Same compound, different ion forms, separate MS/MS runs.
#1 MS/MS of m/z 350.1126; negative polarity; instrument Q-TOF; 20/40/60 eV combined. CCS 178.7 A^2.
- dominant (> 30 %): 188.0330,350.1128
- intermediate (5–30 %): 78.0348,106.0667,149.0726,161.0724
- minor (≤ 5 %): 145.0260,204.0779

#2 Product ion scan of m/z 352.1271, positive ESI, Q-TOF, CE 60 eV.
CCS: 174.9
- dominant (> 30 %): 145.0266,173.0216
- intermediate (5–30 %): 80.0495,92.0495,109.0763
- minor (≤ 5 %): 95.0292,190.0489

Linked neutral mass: 351.1199 from 350.1126 as [M-H]-, 351.1198 from 352.1271 as [M+H]+
Formula: C17H16F3N3O2
Fragments: from the [M+H]+ precursor, 173.0216 C8H4F3O+; 145.0266 C7H4F3+; 109.0763 C6H9N2+; 92.0495 C6H6N+; 80.0495 C5H6N+
Smiles: C(=O)(NCCC(=O)NCc1cccnc1)c1ccc(C(F)(F)F)cc1
